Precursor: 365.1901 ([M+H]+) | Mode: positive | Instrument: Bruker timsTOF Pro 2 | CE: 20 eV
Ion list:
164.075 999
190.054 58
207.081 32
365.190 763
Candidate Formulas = C19H28N2O3S (+2.1 ppm), C19H31ClF2S (+6.9 ppm), C18H27F3O4 (-9.1 ppm); 58 CHNOPSFCl formulas within 10 ppm
Formula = C19H28N2O3S
Smiles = CS(=O)(=O)CC1CCN(C(=O)NC2CCC(Cc3ccccc3)C2)C1
